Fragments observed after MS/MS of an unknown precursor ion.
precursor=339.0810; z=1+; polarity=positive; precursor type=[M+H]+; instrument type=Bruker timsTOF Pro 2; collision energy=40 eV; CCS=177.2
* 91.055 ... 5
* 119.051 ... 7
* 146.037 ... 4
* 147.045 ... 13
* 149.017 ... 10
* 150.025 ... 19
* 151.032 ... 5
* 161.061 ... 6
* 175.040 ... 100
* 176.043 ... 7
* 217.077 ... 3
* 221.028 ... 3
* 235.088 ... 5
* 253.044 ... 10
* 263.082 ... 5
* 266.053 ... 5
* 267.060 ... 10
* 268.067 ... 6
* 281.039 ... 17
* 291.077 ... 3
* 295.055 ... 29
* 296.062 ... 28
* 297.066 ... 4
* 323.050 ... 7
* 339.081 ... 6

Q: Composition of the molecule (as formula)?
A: C18H14N2O3S
Q: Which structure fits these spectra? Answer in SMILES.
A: COc1cccc(C=c2sc3nc4ccccc4n3c2=O)c1OC
Q: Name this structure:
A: 4-[(2,3-dimethoxyphenyl)methylidene]-5-thia-2,7-diazatricyclo[6.4.0.0,2,6]dodeca-1(12),6,8,10-tetraen-3-one
